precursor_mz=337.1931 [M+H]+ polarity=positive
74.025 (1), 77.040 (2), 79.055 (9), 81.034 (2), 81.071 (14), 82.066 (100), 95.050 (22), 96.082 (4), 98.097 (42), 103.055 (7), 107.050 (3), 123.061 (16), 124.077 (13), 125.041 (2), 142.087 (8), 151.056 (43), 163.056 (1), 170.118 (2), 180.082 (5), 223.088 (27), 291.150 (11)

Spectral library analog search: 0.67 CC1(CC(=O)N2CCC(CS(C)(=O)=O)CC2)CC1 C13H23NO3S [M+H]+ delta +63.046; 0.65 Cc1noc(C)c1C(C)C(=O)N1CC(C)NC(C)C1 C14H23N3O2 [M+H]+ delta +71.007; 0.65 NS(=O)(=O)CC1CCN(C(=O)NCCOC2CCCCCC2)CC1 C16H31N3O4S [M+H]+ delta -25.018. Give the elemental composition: C18H25FN2O3. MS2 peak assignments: 151.056 C9H8FO+; 98.097 C6H12N+; 82.066 C5H8N+. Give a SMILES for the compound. CCOC1(C)CCN(C(=O)NC2COc3ccc(F)cc3C2)CC1. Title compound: 4-ethoxy-N-(6-fluoro-3,4-dihydro-2H-1-benzopyran-3-yl)-4-methylpiperidine-1-carboxamide. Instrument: Bruker timsTOF Pro 2. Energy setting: 40 eV. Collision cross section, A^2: 182.9.
